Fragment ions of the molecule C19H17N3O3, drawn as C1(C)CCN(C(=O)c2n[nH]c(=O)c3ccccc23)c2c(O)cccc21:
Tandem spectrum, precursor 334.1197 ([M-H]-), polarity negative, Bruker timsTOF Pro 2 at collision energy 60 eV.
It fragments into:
#m/z|rel_int|label
272.083|3|C17H10N3O-
221.108|6|
206.084|9|
162.092|79|C10H12NO-
160.077|9|C10H10NO-
158.061|4|C10H8NO-
145.041|17|C8H5N2O-
144.047|5|C9H6NO-
134.061|100|C8H8NO-
132.046|11|C8H6NO-
120.045|9|C7H6NO-
102.035|3|C7H4N-
CCS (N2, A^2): 176.8
